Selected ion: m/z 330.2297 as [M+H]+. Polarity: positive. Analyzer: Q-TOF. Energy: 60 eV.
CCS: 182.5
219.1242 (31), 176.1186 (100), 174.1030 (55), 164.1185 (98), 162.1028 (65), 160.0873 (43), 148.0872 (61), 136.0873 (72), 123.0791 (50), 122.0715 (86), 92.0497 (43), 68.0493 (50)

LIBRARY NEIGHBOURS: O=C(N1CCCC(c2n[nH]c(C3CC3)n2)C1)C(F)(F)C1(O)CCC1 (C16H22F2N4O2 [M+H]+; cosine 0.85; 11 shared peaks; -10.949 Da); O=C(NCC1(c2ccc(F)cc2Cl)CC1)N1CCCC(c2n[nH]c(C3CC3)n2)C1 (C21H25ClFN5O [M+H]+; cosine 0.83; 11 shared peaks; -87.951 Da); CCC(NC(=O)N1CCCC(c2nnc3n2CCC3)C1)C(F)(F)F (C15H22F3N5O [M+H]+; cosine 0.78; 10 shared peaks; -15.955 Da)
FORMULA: C18H27N5O
FRAGMENTS: 176.1186 C10H14N3+, 174.1030 C10H12N3+, 164.1185 C9H14N3+, 162.1028 C9H12N3+, 148.0872 C8H10N3+, 136.0873 C7H10N3+, 122.0715 C6H8N3+, 68.0493 C4H6N+
SMILES: O=C(NCC1CC=CCC1)N1CCCC(c2n[nH]c(C3CC3)n2)C1
NAME: N-[(cyclohex-3-en-1-yl)methyl]-3-(5-cyclopropyl-1H-1,2,4-triazol-3-yl)piperidine-1-carboxamide
